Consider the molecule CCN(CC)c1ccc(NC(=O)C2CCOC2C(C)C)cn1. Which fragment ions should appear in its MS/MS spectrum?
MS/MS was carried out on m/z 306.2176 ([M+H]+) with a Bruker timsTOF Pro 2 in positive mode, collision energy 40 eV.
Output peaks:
192.114:100[C10H14N3O+] 164.083:89[C8H10N3O+] 137.095:42 148.051:30 122.072:27 163.075:22 136.051:21 306.219:20[C17H28N3O2+]
CCS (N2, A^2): 183.2
